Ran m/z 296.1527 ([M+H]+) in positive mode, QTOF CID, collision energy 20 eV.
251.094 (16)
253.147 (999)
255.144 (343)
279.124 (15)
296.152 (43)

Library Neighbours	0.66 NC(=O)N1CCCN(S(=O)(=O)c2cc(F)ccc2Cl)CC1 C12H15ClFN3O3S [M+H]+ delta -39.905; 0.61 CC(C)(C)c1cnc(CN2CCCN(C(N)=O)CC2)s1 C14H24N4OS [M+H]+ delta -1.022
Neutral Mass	295.1451
Formula	C15H22ClN3O
Fragments	253.147 C14H22ClN2+
Groups	tertiary amine; urea; benzene ring; aryl chloride
Smiles	NC(=O)N1CCCN(CCCc2ccc(Cl)cc2)CC1
